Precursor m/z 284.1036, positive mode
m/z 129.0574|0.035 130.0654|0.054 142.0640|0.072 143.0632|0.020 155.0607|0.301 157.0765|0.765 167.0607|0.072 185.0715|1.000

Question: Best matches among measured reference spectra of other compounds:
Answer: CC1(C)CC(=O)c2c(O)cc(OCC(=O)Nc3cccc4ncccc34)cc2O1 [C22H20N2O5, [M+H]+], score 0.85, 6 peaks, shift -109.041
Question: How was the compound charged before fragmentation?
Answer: [M+H]+
Question: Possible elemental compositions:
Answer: C15H13N3O3 (+2.2 ppm), C13H15F2N3S (+3.0 ppm), C9H14N7O2P (+5.9 ppm); 30 CHNOPSFCl formulas within 10 ppm
Question: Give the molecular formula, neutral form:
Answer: C15H13N3O3
Question: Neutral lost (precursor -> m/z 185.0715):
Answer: C4H5NO2
Question: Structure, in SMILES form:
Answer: c1ccc2cccnc2c1NC(=O)COc1cc(C)on1
Question: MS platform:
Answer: Bruker timsTOF Pro 2
Question: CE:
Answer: 40 eV
Question: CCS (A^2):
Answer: 161.0
